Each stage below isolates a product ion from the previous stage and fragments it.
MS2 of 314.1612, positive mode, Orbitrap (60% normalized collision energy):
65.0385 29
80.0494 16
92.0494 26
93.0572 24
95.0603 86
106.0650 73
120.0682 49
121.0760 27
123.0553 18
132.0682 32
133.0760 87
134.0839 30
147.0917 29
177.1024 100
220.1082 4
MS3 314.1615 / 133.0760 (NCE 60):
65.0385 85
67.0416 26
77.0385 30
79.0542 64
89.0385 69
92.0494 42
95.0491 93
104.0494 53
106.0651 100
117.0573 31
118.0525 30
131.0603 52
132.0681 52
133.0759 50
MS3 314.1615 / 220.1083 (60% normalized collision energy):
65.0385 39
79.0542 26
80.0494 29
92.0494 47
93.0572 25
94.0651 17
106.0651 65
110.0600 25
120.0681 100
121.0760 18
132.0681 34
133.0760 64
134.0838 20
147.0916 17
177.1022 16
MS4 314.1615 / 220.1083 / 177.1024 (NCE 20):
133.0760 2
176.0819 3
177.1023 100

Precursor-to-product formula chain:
C16H20N5O2+, minus C8H11N3O2 gives C8H9N2+
C16H20N5O2+, minus C5H6N2 gives C11H14N3O2+, minus CHNO gives C10H13N2O+
{"adduct": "[M+H]+", "formula": "C16H19N5O2", "smiles": "Cc1cc(C(=O)NCc2cccc(N3CCOCC3)n2)cnn1"}
